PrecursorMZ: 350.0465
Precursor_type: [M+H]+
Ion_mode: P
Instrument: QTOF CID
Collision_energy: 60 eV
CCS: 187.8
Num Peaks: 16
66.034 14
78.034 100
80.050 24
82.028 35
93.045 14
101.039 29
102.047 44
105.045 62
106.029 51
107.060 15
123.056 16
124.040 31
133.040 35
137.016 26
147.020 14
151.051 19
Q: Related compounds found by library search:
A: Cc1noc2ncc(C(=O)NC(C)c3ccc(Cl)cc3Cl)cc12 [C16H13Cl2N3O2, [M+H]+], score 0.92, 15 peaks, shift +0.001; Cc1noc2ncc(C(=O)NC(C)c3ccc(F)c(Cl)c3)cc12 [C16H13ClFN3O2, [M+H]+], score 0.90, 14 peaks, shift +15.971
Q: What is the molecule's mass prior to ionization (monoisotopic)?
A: 349.0385
Q: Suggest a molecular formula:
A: C16H13Cl2N3O2
Q: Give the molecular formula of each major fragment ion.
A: 137.016 C8H6Cl+; 133.040 C7H5N2O+; 105.045 C6H5N2+; 102.047 C8H6+; 101.039 C8H5+
Q: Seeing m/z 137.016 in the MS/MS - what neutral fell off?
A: C8H8ClN3O2
Q: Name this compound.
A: N-[1-(3,4-dichlorophenyl)ethyl]-3-methyl-[1,2]oxazolo[5,4-b]pyridine-5-carboxamide
Q: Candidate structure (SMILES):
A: Cc1noc2ncc(C(=O)NC(C)c3ccc(Cl)c(Cl)c3)cc12
